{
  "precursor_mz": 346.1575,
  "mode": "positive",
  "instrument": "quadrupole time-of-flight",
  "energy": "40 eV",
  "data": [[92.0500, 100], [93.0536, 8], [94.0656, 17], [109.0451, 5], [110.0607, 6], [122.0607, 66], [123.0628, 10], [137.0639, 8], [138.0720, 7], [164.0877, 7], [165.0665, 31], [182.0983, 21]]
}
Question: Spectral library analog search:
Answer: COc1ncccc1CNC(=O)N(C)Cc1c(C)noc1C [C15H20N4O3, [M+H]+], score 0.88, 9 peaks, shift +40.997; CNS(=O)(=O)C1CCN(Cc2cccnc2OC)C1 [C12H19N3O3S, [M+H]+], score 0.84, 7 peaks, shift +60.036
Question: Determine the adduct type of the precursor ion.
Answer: [M+H-H2O]+
Question: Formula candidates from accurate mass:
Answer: C20H26ClNO3 (+1.8 ppm), C18H25N3O3S (-2.4 ppm), C12H24F3N3O6 (-2.6 ppm), C15H27Cl2N5O (+4.2 ppm), C9H21F4N9S (+8.6 ppm); 67 CHNOPSFCl formulas within 10 ppm
Question: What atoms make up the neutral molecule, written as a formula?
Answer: C18H25N3O3S
Question: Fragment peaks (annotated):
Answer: 122.0607 C7H8NO+, 110.0607 C6H8NO+, 94.0656 C6H8N+, 92.0500 C6H6N+
Question: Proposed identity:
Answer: rac-1-(morpholin-4-yl)-2-{4-[(1R,2R)-2-(thiophen-3-yl)cyclopropanecarbonyl]piperazin-1-yl}ethan-1-one
Question: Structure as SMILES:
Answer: O=C(CN1CCN(C(=O)C2CC2c2ccsc2)CC1)N1CCOCC1
